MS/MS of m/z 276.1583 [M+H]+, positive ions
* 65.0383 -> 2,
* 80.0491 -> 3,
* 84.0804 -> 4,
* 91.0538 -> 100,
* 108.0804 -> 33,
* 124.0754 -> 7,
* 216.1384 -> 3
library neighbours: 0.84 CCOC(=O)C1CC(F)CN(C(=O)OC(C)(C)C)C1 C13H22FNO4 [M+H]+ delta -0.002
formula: C16H21NO3
fragments: 216.1384 C14H18NO+, 124.0754 C7H10NO+, 108.0804 C7H10N+, 91.0538 C7H7+, 84.0804 C5H10N+
diagnostic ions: 91.0538 = benzyl/tropylium
groups: ester, methoxy, tertiary amine, benzene ring, pyrrolidine
smiles: C12(C(=O)OC)CCCN1CC(OCc1ccccc1)C2
name: Methyl (2R,7aR)-2-(benzyloxy)tetrahydro-1H-pyrrolizine-7a(5H)-carboxylate
instrument: Orbitrap ID-X
collision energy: 60% (normalized)
